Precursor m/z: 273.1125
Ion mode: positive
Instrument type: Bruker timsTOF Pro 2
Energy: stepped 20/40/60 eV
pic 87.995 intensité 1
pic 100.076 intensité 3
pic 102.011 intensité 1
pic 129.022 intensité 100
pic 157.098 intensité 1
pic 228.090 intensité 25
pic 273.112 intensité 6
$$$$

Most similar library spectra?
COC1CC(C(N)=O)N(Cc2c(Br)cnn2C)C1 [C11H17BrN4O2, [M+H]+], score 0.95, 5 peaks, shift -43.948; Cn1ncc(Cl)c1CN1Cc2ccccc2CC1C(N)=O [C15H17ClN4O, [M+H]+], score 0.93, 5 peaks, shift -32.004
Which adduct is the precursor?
[M+H]+
Neutral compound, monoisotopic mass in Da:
272.1040
Assigned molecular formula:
C11H17ClN4O2
Major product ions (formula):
228.090 C10H15ClN3O+, 129.022 C5H6ClN2+
Top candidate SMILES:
COC1CC(C(N)=O)N(Cc2c(Cl)cnn2C)C1
